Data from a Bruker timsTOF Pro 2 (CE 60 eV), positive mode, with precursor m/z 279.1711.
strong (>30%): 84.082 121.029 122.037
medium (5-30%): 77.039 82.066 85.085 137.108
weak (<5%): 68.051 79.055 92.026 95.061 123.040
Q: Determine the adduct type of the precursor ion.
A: [M+H]+
Q: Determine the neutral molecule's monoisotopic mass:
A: 278.1630
Q: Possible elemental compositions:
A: C15H22N2O3 (+2.8 ppm), C13H27O4P (-3.1 ppm), C13H24F2N2S (+3.6 ppm); 13 CHNOPSFCl formulas within 10 ppm
Q: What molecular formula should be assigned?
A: C15H22N2O3
Q: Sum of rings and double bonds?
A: 6
Q: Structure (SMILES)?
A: C(=O)(CCOc1ccccc1OC)N1CCCC(N)C1
Q: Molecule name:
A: 1-(3-aminopiperidin-1-yl)-3-(2-methoxyphenoxy)propan-1-one
